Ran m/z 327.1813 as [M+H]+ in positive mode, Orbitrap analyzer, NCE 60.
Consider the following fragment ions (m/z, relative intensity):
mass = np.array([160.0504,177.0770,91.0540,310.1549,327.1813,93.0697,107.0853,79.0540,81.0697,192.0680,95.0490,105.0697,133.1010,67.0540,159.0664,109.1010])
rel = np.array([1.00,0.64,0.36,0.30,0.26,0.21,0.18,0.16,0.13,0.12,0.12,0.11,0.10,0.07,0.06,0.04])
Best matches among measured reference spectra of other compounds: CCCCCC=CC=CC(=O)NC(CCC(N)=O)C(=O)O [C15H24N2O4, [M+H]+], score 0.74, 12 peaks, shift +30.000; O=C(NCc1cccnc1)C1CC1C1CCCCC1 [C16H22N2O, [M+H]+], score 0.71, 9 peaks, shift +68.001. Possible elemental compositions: C18H22N4O2 (-0.8 ppm), C11H22N10S (-2.9 ppm), C13H22F4N4O (+3.2 ppm); 17 CHNOPSFCl formulas within 5 ppm. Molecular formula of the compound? C18H22N4O2. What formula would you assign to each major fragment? 310.1549 C18H20N3O2+; 177.0770 C8H9N4O+; 160.0504 C8H6N3O+; 93.0697 C7H9+; 91.0540 C7H7+. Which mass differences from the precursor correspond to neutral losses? H3N (ammonia) to 310.1549. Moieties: amide, alcohol, pyridine. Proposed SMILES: NC(=O)c1cnc2[nH]ccc2c1NC1C2CC3CC1CC(O)(C3)C2. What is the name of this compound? Peficitinib.
